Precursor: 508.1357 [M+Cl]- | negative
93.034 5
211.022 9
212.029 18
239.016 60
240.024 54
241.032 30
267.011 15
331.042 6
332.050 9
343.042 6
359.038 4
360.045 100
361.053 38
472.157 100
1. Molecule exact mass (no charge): 473.1661
2. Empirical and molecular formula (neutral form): C28H27NO4S
3. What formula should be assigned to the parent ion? C28H27ClNO4S-
4. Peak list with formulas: 472.157 C28H26NO4S-; 361.053 C21H13O4S-; 239.016 C14H7O2S-
5. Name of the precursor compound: raloxifene
6. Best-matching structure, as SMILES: c1cc(C(=O)c2c(-c3ccc(O)cc3)sc3cc(O)ccc23)ccc1OCCN1CCCCC1
7. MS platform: Orbitrap ID-X, MSn scans merged into one pseudo-MS2
8. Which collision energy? stepped or merged NCE 15/20/40/60
